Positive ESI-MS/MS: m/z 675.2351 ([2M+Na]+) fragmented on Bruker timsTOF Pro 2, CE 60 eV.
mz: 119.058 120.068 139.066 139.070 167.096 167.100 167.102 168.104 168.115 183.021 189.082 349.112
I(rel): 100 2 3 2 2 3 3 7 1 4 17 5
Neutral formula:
C14H19FN4O2S
Substructures:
aniline nitrogen; sulfonamide; benzene ring; imidazole; aryl fluoride
Annotated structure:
CCCNc1cccc(F)c1NS(=O)(=O)c1cn(C)c(C)n1
